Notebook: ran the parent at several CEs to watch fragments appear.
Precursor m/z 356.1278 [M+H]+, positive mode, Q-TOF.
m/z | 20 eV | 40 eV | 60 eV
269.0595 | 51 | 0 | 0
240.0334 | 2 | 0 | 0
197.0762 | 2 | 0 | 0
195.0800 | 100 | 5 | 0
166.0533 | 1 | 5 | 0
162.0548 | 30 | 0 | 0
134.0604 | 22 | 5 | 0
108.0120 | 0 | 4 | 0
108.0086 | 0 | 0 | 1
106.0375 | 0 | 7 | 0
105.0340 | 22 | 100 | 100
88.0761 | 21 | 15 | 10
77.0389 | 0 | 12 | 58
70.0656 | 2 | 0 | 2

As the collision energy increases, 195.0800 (C6H15N2O3S+) gives way to 105.0340 (C7H5O+) as the dominant ion.
FORMULA	C15H21N3O5S
NAME	N-[2-(morpholine-4-sulfonyl)ethyl]-2-(phenylformamido)acetamide
SMILES	O=C(CNC(=O)c1ccccc1)NCCS(=O)(=O)N1CCOCC1
